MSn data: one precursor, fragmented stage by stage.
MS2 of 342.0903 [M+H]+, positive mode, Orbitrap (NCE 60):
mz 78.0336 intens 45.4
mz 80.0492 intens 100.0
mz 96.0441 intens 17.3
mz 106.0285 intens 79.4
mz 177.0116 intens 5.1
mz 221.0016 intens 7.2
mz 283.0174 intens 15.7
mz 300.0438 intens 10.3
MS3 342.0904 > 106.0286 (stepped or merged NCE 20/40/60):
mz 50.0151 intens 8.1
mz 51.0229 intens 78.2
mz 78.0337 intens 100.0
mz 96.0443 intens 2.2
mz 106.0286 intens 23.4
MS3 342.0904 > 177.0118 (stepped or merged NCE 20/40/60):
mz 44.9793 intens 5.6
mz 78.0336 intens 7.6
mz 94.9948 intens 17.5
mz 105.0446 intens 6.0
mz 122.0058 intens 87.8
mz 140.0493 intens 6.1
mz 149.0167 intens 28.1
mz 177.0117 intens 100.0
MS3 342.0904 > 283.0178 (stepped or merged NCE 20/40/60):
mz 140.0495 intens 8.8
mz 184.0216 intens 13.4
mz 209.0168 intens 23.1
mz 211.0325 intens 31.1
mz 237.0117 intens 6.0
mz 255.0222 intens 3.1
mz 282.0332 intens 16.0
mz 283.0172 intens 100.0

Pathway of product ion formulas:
C17H16N3O3S+ -(C11H12N2O2S)-> C6H4NO+
C17H16N3O3S+ -(C9H11NO2)-> C8H5N2OS+
C17H16N3O3S+ -(C3H9N)-> C14H7N2O3S+
FORMULA: C17H15N3O3S
NAME: isopropyl 2-[(3-pyridinylcarbonyl)amino]-1,3-benzothiazole-6-carboxylate
SMILES: CC(C)OC(=O)c1ccc2nc(NC(=O)c3cccnc3)sc2c1
